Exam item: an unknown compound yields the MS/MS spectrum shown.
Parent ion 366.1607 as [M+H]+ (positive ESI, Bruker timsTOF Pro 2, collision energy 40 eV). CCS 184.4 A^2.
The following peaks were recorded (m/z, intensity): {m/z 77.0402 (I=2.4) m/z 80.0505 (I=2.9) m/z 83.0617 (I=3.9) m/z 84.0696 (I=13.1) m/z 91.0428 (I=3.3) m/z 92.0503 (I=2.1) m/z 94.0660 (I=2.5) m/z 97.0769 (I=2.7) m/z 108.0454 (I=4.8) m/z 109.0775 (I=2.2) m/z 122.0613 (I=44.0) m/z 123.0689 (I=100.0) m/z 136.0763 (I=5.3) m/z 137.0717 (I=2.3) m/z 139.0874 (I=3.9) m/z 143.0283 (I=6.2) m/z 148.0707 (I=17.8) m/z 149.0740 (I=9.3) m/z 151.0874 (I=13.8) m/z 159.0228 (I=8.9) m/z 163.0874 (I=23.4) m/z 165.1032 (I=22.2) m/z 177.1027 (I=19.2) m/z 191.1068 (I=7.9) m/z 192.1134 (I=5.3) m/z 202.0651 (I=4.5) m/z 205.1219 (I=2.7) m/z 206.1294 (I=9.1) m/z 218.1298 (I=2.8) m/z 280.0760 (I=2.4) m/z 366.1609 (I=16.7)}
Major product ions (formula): 206.1294 C11H16N3O+; 177.1027 C10H13N2O+; 165.1032 C9H13N2O+; 163.0874 C9H11N2O+; 151.0874 C8H11N2O+; 143.0283 C5H7N2OS+; 122.0613 C7H8NO+; 84.0696 C4H8N2+. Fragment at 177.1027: C10H13N2O+. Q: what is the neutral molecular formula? C16H23N5O3S. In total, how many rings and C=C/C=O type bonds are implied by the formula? 8. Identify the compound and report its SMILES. Cn1cc(S(=O)(=O)N2CCN(Cc3cccc(OC)n3)CC2)nc1C.
